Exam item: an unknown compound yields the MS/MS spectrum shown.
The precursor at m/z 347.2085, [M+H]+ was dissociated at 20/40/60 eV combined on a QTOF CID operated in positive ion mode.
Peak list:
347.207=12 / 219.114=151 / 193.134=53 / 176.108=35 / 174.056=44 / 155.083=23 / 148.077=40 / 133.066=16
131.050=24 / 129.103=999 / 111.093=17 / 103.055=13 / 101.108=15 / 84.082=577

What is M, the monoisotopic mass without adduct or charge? 346.2005
Write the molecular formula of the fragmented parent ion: C18H27N4O3+
Major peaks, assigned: 219.114 C12H15N2O2+; 193.134 C11H17N2O+; 176.108 C11H14NO+; 174.056 C10H8NO2+; 148.077 C9H10NO+; 129.103 C6H13N2O+; 84.082 C5H10N+
Fragment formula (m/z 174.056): C10H8NO2+
The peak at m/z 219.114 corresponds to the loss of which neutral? C6H12N2O
Formula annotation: C18H26N4O3
Unsaturation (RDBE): 8
Functional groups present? amide; lactam; urea; benzene ring
Can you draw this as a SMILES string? C1CCC(NC(=O)NCCc2cccc(C(=O)N(C)C)c2)C(=O)NC1
Identified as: N,N-dimethyl-3-(2-{[(2-oxoazepan-3-yl)carbamoyl]amino}ethyl)benzamide
